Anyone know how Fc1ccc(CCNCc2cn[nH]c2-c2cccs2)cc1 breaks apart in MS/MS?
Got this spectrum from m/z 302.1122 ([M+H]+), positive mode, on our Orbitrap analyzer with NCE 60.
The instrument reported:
163.032	100
136.022	95
134.006	58
119.060	45
146.006	20
109.011	20
123.014	13
91.054	12
62.018	11
122.006	9
130.053	6
110.006	6
